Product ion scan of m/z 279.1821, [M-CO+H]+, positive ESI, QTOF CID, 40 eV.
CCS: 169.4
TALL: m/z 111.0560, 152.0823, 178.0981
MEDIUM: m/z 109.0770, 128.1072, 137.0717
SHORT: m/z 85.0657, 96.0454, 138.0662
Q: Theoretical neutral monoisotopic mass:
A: 306.1692
Q: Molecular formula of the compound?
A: C15H22N4O3
Q: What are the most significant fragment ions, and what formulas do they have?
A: 178.0981 C9H12N3O+, 137.0717 C7H9N2O+, 111.0560 C5H7N2O+
Q: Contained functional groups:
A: amide; tertiary amine; pyridine; piperidine
Q: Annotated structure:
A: NC(=O)C1CCN(CCCNC(=O)c2ccc(O)nc2)CC1
